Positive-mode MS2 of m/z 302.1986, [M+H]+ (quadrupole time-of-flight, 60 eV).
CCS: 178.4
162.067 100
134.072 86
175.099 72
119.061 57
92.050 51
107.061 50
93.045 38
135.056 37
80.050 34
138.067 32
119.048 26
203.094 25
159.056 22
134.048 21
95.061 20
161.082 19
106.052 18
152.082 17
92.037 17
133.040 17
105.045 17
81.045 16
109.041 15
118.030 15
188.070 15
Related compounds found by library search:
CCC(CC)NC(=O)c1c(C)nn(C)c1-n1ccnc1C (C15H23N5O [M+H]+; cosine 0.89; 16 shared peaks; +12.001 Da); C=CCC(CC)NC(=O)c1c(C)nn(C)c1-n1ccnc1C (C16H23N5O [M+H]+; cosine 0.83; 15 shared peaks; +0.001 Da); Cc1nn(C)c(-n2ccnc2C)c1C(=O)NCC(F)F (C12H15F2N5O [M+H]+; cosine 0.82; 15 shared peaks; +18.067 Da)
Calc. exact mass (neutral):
301.1903
Molecular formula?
C16H23N5O
Candidate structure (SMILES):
Cc1nn(C)c(-n2ccnc2C)c1C(=O)NCC1CCCC1
